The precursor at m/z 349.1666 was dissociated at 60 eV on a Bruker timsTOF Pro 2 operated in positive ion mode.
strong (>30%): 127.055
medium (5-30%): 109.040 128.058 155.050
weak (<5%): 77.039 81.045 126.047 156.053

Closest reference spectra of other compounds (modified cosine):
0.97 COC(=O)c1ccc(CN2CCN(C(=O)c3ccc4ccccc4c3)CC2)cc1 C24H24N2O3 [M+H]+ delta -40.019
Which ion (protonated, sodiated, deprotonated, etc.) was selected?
[M+H]+
Candidate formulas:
C20H20N4O2 (+2.0 ppm), C19H25ClN2O2 (-3.3 ppm), C11H27Cl2FN6O (-4.1 ppm), C16H26ClFN2O3 (-6.5 ppm); 63 CHNOPSFCl formulas within 10 ppm
What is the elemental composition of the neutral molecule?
C20H20N4O2
Note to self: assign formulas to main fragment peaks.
155.050 C11H7O+; 127.055 C10H7+; 109.040 C5H5N2O+; 81.045 C4H5N2+
Please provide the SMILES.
Cc1nc(C(=O)N2CCN(C(=O)c3cccc4ccccc34)CC2)c[nH]1
